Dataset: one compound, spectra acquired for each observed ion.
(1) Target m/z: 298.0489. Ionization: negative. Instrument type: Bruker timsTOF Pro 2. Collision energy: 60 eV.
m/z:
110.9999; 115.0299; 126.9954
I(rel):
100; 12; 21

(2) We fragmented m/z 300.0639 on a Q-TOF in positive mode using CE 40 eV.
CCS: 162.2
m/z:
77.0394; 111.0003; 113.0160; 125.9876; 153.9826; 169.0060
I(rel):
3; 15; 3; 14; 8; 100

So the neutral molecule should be 299.0562 from 298.0489 as [M-H]-, 299.0566 from 300.0639 as [M+H]+.
Question: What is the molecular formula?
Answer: C13H14ClNO5
Question: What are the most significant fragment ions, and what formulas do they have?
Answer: from the [M-H]- precursor, 126.9954 C6H4ClO-, 110.9999 C6H4Cl-
Question: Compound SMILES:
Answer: COc1ccc(Cl)cc1C(=O)N1CCOC(C(=O)O)C1
Question: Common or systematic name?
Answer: 4-(5-chloro-2-methoxybenzoyl)morpholine-2-carboxylic acid
